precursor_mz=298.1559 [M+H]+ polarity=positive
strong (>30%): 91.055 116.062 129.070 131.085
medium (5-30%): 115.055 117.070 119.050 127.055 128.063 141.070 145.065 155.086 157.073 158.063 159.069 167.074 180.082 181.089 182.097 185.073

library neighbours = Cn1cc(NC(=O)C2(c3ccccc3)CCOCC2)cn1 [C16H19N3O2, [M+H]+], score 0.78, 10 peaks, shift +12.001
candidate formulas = C17H19N3O2 (+3.0 ppm), C9H24ClN7S (-5.4 ppm), C10H16FN9O (+8.2 ppm); 22 CHNOPSFCl formulas within 10 ppm
formula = C17H19N3O2
precursor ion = C17H20N3O2+
fragments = 167.074 C12H9N+, 159.069 C10H9NO+, 91.055 C7H7+
smiles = O=C(c1cccc(Cn2ccnc2)c1)N(C1CC1)C1COC1
name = N-cyclopropyl-3-[(1H-imidazol-1-yl)methyl]-N-(oxetan-3-yl)benzamide
instrument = Bruker timsTOF Pro 2
collision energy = 40 eV
ccs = 180.2
